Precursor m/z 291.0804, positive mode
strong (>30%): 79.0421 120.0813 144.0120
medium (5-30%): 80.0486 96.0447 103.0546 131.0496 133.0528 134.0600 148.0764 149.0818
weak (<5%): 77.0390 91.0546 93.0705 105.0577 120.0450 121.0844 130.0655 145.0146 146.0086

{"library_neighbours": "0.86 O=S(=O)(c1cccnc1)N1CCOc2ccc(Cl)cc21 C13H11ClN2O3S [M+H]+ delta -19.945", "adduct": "[M+H]+", "neutral_mass": "290.0725", "candidate_formulas": "C6H16ClFN6O2S (+1.1 ppm), C14H14N2O3S (+2.1 ppm), C17H10F4 (+4.3 ppm), C9H21Cl2N2O2P (+4.7 ppm), C7H14F3N4O3P (-8.4 ppm); 54 CHNOPSFCl formulas within 10 ppm", "formula": "C14H14N2O3S", "precursor_ion": "C14H15N2O3S+", "fragments": "148.0764 C9H10NO+; 144.0120 C5H6NO2S+; 134.0600 C8H8NO+; 133.0528 C8H7NO+; 131.0496 C9H7O+; 120.0813 C8H10N+; 103.0546 C8H7+; 79.0421 C5H5N+", "smiles": "CC1COc2ccccc2N1S(=O)(=O)c1cccnc1", "name": "3-methyl-4-(pyridine-3-sulfonyl)-3,4-dihydro-2H-1,4-benzoxazine", "instrument": "Bruker timsTOF Pro 2", "collision_energy": "40 eV", "ccs": "161.3"}
